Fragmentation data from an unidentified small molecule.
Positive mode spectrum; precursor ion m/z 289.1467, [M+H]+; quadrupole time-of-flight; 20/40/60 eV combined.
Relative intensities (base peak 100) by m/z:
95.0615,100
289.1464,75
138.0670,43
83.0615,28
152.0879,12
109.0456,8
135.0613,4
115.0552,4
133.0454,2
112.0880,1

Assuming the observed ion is [M+H]+, M is 289.1467 - 1.0073 = 288.1394 Da.
Mass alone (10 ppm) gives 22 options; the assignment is C15H17FN4O, error +2.7 ppm, RDBE 9.
With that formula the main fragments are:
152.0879 C9H11FN+, loss of C6H7N3O
138.0670 C6H8N3O+, loss of C9H10FN
135.0613 C9H8F+, loss of C6H10N4O
109.0456 C7H6F+, loss of C8H12N4O; fluorobenzyl
83.0615 C4H7N2+, loss of C11H11FN2O
Substructures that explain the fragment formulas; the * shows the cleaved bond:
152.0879 *NC1CC1c1ccc(F)cc1
138.0670 *C(=O)NCc1cnn(C)c1
135.0613 *C1CC1c1ccc(F)cc1
109.0456 *C(*)c1ccc(F)cc1
Name: 3-[(1R,2S)-2-(4-fluorophenyl)cyclopropyl]-1-[(1-methyl-1H-pyrazol-4-yl)methyl]urea; Formula: C15H17FN4O; SMILES: Cn1cc(CNC(=O)NC2CC2c2ccc(F)cc2)cn1
